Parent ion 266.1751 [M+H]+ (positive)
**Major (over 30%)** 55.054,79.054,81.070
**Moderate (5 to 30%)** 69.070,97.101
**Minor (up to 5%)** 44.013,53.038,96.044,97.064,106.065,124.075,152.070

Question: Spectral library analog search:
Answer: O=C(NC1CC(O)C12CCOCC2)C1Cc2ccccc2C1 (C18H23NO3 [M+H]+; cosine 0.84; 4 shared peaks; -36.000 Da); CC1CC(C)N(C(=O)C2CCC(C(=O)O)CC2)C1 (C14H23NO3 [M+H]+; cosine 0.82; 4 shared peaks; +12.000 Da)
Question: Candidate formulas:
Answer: C15H23NO3 (+0.1 ppm), C8H23N7OS (-2.5 ppm), C10H24ClN5O (+3.3 ppm), C9H24N5O2P (+4.0 ppm), C12H24FNO4 (-4.2 ppm); 6 CHNOPSFCl formulas within 5 ppm
Question: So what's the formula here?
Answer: C15H23NO3
Question: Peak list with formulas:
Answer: 81.070 C6H9+; 79.054 C6H7+; 55.054 C4H7+
Question: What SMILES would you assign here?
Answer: CC1CCC(NC(=O)C2CC=CCC2C(=O)O)CC1
Question: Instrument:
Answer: Orbitrap ID-X
Question: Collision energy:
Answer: NCE 60%
